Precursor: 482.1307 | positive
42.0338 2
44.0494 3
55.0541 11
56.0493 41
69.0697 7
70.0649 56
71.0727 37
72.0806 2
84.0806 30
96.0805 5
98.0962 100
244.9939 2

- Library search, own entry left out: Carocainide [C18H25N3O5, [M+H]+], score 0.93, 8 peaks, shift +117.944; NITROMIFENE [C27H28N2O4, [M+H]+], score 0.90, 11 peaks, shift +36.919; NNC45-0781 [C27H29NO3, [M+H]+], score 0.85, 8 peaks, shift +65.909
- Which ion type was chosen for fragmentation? [M+H]+
- Empirical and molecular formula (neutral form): C25H24ClN3O3S
- Annotated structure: COc1cc(-n2cnc3cc(-c4ccc(Cl)cc4)sc3c2=O)ccc1OCCN1CCCC1
- Instrument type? Orbitrap ID-X
- Collision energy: NCE 60
